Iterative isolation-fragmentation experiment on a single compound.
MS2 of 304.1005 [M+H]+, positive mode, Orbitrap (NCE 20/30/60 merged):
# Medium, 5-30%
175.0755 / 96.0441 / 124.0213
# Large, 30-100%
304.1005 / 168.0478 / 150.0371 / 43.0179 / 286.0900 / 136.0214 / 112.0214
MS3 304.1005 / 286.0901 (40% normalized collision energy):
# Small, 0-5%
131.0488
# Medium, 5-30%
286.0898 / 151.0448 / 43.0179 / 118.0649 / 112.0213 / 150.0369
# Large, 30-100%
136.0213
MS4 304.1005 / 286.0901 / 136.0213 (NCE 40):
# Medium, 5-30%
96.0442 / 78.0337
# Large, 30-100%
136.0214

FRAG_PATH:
C16H18NO3S+, minus H2O gives C16H16NO2S+, minus C9H10O2 gives C7H6NS+
Q: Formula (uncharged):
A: C16H17NO3S
Q: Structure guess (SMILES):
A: c1(SCC(O)COc2ccc(C(C)=O)cc2)ccccn1
